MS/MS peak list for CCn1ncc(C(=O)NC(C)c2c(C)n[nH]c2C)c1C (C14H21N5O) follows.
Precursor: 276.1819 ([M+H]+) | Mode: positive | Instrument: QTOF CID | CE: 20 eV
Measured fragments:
97.0759 4
123.0920 100
137.0714 16
154.0986 6
180.1131 5
276.1821 13
CCS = 173.8
